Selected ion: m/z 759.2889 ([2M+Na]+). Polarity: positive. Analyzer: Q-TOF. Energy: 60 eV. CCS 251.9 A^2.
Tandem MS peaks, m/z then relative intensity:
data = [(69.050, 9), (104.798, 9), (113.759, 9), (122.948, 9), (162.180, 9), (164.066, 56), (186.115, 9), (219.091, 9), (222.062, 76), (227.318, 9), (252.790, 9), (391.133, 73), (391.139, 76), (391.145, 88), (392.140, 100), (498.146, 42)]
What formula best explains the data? C19H20N4O4. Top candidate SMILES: COc1ccc2nc(-c3noc(C4CCC(C(=O)N(C)C)O4)n3)ccc2c1.
